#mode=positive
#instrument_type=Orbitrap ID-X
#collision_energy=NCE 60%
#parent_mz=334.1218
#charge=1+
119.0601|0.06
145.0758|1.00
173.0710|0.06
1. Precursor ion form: [M+H]+
2. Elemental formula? C16H19N3O3S
3. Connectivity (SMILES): N1(C(=O)Cc2cn3cccc(C)c3n2)CC2CS(=O)(=O)CC2C1
